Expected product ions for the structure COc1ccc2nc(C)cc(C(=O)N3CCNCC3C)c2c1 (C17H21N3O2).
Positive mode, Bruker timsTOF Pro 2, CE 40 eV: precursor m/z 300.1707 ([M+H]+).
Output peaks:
STRONG, above 30% of base peak: 174.0918 [C11H12NO+]
MEDIUM, 5-30%: 159.0682 [C10H9NO+] / 173.0840 [C11H11NO+] / 300.1712 [C17H22N3O2+] / 131.0736 [C9H9N+] / 172.0764 [C11H10NO+] / 215.1186 [C13H15N2O+] / 243.1131 [C14H15N2O2+]
